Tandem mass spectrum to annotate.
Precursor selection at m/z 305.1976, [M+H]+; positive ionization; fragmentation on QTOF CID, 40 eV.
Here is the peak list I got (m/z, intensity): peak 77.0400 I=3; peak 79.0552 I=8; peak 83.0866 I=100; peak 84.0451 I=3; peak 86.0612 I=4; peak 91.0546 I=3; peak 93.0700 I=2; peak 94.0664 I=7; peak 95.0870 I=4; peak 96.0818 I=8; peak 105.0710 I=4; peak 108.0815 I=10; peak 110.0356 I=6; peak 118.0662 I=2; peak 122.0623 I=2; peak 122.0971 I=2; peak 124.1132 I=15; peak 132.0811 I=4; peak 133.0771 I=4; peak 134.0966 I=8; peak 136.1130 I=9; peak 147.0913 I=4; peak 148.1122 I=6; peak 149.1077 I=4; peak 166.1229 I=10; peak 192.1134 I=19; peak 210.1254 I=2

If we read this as [M+H]+, the neutral should be 305.1976 - 1.0073 = 304.1903 Da.
A 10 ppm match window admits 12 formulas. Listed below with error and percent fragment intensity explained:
C9H24N10S -0.9 ppm, 82%
C16H24N4O2 +1.3 ppm, 100%
C14H29N2O3P -4.1 ppm, 75%
C9H21FN10O +6.4 ppm, 94%
C14H23F3N4 +9.3 ppm, 90%
Formula C16H24N4O2 matches the most product ion signal (+1.3 ppm, 7 rings plus double bonds).
Assigned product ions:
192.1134 C10H14N3O+, loss of C6H11NO
110.0356 C4H4N3O+, loss of C12H21NO
108.0815 C7H10N+, loss of C9H15N3O2
96.0818 C6H10N+, loss of C10H15N3O2
94.0664 C6H8N+, loss of C10H17N3O2
83.0866 C6H11+, loss of C10H14N4O2
79.0552 C6H7+, loss of C10H18N4O2
Observed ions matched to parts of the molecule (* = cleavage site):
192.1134 *C(=O)c1nnn(CC2CCCC2)c1C
110.0356 *C(=O)c1nnn(*)c1C
96.0818 *C1CN(*)CC12CC2
94.0664 *C1CN(*)CC12CC2
Structure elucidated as C12(CC1)CN(C(=O)c1nnn(CC3CCCC3)c1C)CC2O; its formula is C16H24N4O2.
